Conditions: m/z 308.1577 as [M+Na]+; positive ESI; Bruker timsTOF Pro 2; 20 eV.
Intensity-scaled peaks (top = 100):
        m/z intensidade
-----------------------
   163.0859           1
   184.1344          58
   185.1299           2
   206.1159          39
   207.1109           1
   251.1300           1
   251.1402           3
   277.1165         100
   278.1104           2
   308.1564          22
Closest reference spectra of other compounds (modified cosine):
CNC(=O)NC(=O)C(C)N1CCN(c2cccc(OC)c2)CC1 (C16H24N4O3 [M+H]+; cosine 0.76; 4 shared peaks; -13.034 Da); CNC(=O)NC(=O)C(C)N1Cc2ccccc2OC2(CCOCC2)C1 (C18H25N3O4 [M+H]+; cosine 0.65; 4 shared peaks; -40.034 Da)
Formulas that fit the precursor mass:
C11H25F2N3OS (-0.6 ppm), C13H23N3O4 (-1.3 ppm), C13H26ClF2NO (+4.8 ppm), C10H24FN3O5 (-5.3 ppm), C16H25ClFN (+8.8 ppm); 12 CHNOPSFCl formulas within 10 ppm
Which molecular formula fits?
C13H23N3O4
For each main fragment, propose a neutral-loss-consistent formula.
277.1165 C12H18N2NaO4+, 206.1159 C10H17NNaO2+, 184.1344 C10H18NO2+
SMILES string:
CCOC(=O)C1CCCN(C(C)C(=O)NC(=O)NC)C1
